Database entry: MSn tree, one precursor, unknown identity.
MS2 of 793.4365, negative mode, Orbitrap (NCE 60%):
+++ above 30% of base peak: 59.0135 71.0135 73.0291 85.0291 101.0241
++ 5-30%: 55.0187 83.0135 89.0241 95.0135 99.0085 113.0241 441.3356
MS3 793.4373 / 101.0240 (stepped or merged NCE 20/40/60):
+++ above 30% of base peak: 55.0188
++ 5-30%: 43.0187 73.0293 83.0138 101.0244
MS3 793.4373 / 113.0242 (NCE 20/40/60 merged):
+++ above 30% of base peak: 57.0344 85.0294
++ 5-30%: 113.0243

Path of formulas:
C42H65O14-, minus C38H60O11 gives C4H5O3-
C42H65O14-, minus C37H60O11 gives C5H5O3-
Q: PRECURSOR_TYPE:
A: [M-H]-
Q: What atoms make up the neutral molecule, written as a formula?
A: C42H66O14
Q: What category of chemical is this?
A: Terpene glycosides
Q: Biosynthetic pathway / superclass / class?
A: Terpenoids; Triterpenoids; Ursane and Taraxastane triterpenoids
Q: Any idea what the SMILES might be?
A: C12CCC3(C)C(CC=C4C5C(C)C(C)CCC5(C(=O)O)CCC43C(=O)O)C1(C)CCC(OC1OC(C)C(OC3OC(CO)C(O)C(O)C3O)C(O)C1O)C2(C)C
